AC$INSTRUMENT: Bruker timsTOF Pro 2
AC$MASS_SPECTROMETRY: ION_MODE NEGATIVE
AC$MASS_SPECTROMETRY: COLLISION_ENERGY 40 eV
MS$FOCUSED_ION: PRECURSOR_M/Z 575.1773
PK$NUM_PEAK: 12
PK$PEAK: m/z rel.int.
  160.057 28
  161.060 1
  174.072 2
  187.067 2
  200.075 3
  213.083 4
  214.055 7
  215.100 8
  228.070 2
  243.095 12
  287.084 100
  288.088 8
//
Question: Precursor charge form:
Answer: [2M-H]-
Question: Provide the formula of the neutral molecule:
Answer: C15H13FN2O3
Question: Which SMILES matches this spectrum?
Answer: Cc1cc(C(=O)NC2(C(=O)O)CC2)c2ccc(F)cc2n1
Question: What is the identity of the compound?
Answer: 1-(7-fluoro-2-methylquinoline-4-amido)cyclopropane-1-carboxylic acid
